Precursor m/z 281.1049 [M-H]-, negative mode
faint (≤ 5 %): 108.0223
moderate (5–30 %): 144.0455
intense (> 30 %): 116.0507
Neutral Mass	282.1117
Formula	C15H14N4O2
Smiles	c1nn(CC)cc1NC(=O)c1cc(O)nc2ccccc12
Instrument	Bruker timsTOF Pro 2
Collision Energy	60 eV
Ccs	169.9
